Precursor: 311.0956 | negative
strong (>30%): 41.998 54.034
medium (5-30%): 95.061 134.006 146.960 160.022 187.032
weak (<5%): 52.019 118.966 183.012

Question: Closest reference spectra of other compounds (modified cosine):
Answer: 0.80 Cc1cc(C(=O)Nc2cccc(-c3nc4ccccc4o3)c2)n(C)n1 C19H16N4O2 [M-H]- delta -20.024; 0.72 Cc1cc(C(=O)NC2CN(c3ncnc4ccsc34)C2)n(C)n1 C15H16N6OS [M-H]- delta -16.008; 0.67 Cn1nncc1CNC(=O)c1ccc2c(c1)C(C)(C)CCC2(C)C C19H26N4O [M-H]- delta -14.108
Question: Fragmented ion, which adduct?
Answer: [M-H]-
Question: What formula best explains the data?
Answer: C16H16N4OS
Question: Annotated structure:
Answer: Cc1cc(C(=O)NCc2cccnc2-c2ccsc2)n(C)n1
Question: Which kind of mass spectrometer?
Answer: Orbitrap ID-X
Question: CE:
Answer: 60% (normalized)
